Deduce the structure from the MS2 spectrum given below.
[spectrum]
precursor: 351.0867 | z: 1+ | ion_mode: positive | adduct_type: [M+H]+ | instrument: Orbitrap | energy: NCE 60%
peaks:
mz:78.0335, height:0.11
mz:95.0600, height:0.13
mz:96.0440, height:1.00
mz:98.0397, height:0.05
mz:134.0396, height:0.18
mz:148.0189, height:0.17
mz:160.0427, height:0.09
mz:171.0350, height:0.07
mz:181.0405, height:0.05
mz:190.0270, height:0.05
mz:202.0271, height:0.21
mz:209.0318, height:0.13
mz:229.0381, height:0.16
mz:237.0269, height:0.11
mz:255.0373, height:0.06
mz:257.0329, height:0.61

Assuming [M+H]+, what neutral mass results? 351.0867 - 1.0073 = 350.0794 Da.
Entry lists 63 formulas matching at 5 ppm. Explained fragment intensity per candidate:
C16H10F4N4O +1.0 ppm, 100%
C11H8F2N10O2 -1.6 ppm, 97%
C14H7FN10O +1.7 ppm, 98%
C10H12F2N6O6 +2.2 ppm, 96%
C12H12FN8O2P -3.0 ppm, 97%
Fragment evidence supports C16H10F4N4O and C14H7FN10O equally; accepted formula C16H10F4N4O at +1.0 ppm with RDBE 12.
Here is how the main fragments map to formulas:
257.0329 C11H5F4N2O+, loss of C5H6N2
237.0269 C11H4F3N2O+, loss of C5H7FN2
229.0381 C10H5F4N2+, loss of C6H6N2O
209.0318 C10H4F3N2+, loss of C6H7FN2O
95.0600 C5H7N2+, loss of C11H4F4N2O
Interpreted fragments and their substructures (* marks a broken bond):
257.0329 *C(=O)c1cnn(-c2ccccc2F)c1C(F)(F)F
229.0381 *c1cnn(-c2ccccc2F)c1C(F)(F)F
95.0600 *Nc1ccncc1
These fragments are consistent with 1-(2-fluorophenyl)-N-(pyridin-4-yl)-5-(trifluoromethyl)-1H-pyrazole-4-carboxamide, C16H10F4N4O (O=C(Nc1ccncc1)c1cnn(-c2ccccc2F)c1C(F)(F)F).
